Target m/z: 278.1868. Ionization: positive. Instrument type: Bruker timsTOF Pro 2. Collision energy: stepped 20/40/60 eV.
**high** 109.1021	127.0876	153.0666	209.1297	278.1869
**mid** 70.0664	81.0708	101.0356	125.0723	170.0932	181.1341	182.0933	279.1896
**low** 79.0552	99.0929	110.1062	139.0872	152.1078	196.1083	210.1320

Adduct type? [M+H]+. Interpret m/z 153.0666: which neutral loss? C8H15N. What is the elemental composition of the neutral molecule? C15H23N3O2. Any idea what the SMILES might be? O=C(NC1CC12CCCCC2)N1CC(=O)N(C2CC2)C1. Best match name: 3-cyclopropyl-4-oxo-N-{spiro[2.5]octan-1-yl}imidazolidine-1-carboxamide.
